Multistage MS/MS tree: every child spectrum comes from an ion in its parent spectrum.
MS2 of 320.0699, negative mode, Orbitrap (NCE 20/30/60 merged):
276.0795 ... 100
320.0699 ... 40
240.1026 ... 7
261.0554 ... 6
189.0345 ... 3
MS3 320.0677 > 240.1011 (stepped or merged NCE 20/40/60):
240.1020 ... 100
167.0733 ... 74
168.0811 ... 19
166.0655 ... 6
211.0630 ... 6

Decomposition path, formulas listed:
C16H15ClNO4- -(CHClO2)-> C15H14NO2-
Q: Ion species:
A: [M-H]-
Q: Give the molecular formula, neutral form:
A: C16H16ClNO4
Q: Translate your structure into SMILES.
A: CCOC(=O)c1cc(-c2cc(Cl)ccc2C(=O)O)n(C)c1C
Q: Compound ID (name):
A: 4-Chloro-2-(4-(ethoxycarbonyl)-1,5-dimethyl-1H-pyrrol-2-yl)benzoic acid
